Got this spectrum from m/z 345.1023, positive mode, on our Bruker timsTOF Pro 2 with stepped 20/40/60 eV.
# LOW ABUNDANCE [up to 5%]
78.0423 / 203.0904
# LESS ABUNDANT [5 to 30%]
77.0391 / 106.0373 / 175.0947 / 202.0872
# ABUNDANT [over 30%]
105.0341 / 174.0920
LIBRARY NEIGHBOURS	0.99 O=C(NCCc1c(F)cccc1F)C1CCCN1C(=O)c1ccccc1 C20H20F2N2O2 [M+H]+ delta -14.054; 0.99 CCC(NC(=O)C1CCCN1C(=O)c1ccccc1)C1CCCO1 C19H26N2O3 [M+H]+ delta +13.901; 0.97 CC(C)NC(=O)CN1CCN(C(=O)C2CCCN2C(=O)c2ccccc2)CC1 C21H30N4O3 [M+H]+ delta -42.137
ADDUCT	[M+H]+
CANDIDATE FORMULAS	C16H16N4O3S (+2.1 ppm), C12H19ClF6O2 (-8.0 ppm), C12H18F2O9 (+9.1 ppm), C21H16N2OS (-9.6 ppm); 95 CHNOPSFCl formulas within 10 ppm
FORMULA	C16H16N4O3S
PRECURSOR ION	C16H17N4O3S+
FRAGMENTS	202.0872 C12H12NO2+; 174.0920 C11H12NO+; 105.0341 C7H5O+; 77.0391 C6H5+
NAME	2-(1-benzoylpyrrolidine-2-amido)-1,3-thiazole-5-carboxamide
SMILES	NC(=O)c1cnc(NC(=O)C2CCCN2C(=O)c2ccccc2)s1
